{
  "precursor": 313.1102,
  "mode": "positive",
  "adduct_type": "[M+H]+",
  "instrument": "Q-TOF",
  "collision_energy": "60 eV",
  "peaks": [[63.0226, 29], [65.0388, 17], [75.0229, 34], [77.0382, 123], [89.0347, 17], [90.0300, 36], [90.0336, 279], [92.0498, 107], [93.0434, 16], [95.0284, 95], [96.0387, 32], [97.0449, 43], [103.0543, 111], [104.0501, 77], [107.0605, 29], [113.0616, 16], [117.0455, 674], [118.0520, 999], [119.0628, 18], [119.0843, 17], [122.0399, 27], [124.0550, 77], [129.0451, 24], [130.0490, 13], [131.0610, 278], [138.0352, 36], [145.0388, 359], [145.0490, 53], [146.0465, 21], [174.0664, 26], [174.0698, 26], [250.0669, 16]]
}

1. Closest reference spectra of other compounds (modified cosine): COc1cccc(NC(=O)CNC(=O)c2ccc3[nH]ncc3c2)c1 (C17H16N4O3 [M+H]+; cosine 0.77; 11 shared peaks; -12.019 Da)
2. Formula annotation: C16H13FN4O2
3. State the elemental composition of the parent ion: C16H14FN4O2+
4. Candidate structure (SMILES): O=C(CNC(=O)c1ccc2[nH]ncc2c1)Nc1cccc(F)c1
